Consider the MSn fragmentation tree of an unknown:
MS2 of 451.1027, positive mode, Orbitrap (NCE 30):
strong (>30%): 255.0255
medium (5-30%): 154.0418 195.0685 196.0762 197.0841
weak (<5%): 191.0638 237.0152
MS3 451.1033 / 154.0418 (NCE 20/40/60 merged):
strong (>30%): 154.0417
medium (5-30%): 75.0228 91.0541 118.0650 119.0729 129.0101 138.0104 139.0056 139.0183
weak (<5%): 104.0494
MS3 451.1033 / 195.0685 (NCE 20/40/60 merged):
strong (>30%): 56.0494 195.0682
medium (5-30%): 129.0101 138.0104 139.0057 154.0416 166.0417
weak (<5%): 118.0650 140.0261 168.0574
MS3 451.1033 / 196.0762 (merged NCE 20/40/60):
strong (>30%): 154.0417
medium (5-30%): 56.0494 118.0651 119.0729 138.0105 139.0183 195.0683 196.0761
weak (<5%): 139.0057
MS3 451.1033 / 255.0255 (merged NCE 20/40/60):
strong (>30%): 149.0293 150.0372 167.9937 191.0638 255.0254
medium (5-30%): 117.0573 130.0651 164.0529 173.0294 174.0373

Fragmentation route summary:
C20H24ClN4O2S2+, minus C12H15N3O2S2 gives C8H9ClN+
C20H24ClN4O2S2+, minus C10H12N2O2S2 gives C10H12ClN2+
C20H24ClN4O2S2+, minus C10H13ClN2 gives C10H11N2O2S2+
ADDUCT: [M+H]+
FORMULA: C20H23ClN4O2S2
CLASS: Piperazines
SMILES: c1(-c2c(C)sc(C)c2S(=O)(=O)N2CCN(c3cccc(Cl)c3)CC2)cc(C)[nH]n1
NAME: 1-(3-CHLOROPHENYL)-4-{[2,5-DIMETHYL-4-(3-METHYL-1H-PYRAZOL-5-YL)THIOPHEN-3-YL]SULFONYL}PIPERAZINE
